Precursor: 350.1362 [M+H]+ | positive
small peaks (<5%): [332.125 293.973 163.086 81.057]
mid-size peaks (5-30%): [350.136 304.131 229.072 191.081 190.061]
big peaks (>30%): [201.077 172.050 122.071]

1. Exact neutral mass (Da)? 349.1287
2. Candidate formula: C17H15N7O2
3. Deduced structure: Cn1cccc1-c1noc(CNC(=O)c2cnn(-c3ccccc3)n2)n1
4. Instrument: Orbitrap ID-X
5. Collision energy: 20% (normalized)
